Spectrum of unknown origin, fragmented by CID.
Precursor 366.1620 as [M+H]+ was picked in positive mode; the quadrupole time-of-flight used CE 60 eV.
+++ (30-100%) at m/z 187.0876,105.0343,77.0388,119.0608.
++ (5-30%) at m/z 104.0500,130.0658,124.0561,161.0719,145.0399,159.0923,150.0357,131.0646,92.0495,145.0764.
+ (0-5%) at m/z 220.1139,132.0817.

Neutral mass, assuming [M+H]+: 366.1620 - 1.0073 = 365.1547 Da.
Taking C21H20FN3O2 from the 73 candidates at 10 ppm (+2.1 ppm error, RDBE 13).
Formulas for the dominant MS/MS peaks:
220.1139 C13H15FNO+, loss of C8H6N2O
150.0357 C8H5FNO+, loss of C13H16N2O
145.0764 C9H9N2+, loss of C12H12FNO2
145.0399 C8H5N2O+, loss of C13H16FNO
124.0561 C7H7FN+, loss of C14H14N2O2
119.0608 C7H7N2+, loss of C14H14FNO2
92.0495 C6H6N+, loss of C15H15FN2O2
77.0388 C6H5+, loss of C15H16FN3O2; phenyl
Substructure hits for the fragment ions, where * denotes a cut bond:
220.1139 *CCCC(=O)N1CCCc2ccc(F)cc21
145.0399 *c1nnc(-c2ccccc2)o1
77.0388 *c1ccccc1
Conclusion: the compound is c1(CCCC(=O)N2CCCc3ccc(F)cc32)nnc(-c2ccccc2)o1, formula C21H20FN3O2.
